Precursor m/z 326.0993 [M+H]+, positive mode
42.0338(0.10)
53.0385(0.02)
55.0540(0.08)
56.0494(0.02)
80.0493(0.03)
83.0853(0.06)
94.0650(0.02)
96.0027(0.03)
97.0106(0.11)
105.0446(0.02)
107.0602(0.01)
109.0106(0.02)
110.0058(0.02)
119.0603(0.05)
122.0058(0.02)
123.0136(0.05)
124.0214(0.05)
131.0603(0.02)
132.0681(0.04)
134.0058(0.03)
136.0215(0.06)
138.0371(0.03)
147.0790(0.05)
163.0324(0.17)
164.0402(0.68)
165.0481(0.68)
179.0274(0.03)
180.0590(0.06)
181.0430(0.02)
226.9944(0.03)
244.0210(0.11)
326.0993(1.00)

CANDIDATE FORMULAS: C14H19N3O2S2 (+0.5 ppm), C14H16F5NS (-1.0 ppm), C16H14F3NO3 (-1.7 ppm); 32 CHNOPSFCl formulas within 5 ppm
FORMULA: C14H19N3O2S2
FRAGMENTS: 244.0210 C8H10N3O2S2+; 165.0481 C8H9N2S+; 164.0402 C8H8N2S+; 163.0324 C8H7N2S+; 42.0338 C2H4N+
GROUPS: sulfonamide; thiophene; pyrazole
NAME: N-CYCLOHEXYL-4-(1-METHYL-1H-PYRAZOL-5-YL)THIOPHENE-2-SULFONAMIDE
SMILES: Cn1nccc1-c1csc(S(=O)(=O)NC2CCCCC2)c1
INSTRUMENT: Orbitrap ID-X, MSn scans merged into one pseudo-MS2
COLLISION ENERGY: stepped or merged NCE 20/40/45/60
